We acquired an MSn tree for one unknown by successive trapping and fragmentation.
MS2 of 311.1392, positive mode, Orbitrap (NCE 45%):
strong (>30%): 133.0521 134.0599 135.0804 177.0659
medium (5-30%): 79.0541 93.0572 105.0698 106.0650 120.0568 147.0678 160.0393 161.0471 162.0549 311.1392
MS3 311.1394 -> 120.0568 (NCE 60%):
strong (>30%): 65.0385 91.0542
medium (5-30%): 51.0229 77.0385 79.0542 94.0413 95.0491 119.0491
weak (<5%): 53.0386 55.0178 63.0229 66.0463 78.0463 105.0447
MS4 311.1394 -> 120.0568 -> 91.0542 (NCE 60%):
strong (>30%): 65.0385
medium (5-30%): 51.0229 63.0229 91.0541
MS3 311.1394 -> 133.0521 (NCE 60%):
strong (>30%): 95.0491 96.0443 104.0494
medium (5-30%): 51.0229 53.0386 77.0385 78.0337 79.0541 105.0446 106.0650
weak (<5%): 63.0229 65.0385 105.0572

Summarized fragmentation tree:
C18H19N2O3+ -(C10H11N2O2)-> C8H8O+ -(CHO)-> C7H7+
C18H19N2O3+ -(C10H12NO2)-> C8H7NO+
Ionization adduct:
[M+H]+
Molecular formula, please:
C18H18N2O3
Propose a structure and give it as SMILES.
COc1ccc(CCNC(=O)c2cc3nc(C)ccc3o2)cc1
